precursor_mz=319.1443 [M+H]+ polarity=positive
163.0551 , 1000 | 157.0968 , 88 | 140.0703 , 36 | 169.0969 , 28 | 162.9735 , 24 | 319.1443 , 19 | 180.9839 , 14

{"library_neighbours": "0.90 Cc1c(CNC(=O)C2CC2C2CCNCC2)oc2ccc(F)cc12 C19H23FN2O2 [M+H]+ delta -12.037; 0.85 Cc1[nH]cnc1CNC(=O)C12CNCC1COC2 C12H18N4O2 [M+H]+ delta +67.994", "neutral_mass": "318.1380", "formula": "C17H19FN2O3", "smiles": "Cc1c(CNC(=O)C2CCN(C)C(=O)C2)oc2ccc(F)cc12", "instrument": "Orbitrap ID-X", "collision_energy": "NCE 20%"}
